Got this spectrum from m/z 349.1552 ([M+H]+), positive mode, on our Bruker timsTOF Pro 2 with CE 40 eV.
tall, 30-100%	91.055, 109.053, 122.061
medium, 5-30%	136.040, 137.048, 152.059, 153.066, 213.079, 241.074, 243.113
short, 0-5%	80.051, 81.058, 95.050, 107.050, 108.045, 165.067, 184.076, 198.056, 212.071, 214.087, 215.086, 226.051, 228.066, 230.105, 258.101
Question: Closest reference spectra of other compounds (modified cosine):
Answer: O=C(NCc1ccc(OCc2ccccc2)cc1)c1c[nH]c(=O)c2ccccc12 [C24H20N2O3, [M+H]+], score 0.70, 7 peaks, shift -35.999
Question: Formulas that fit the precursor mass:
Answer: C16H23F3N2OS (-1.1 ppm), C21H20N2O3 (+1.5 ppm), C18H21FN2O4 (-1.8 ppm), C19H22F2N2S (+2.1 ppm), C11H26F2N4O2S2 (+4.0 ppm); 69 CHNOPSFCl formulas within 10 ppm
Question: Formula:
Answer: C21H20N2O3
Question: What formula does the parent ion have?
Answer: C21H21N2O3+
Question: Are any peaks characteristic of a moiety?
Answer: 91.055 = benzyl/tropylium
Question: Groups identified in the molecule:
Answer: amide; benzene ring; pyridine
Question: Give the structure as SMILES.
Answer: Cn1ccc(C(=O)NCc2ccccc2OCc2ccccc2)cc1=O
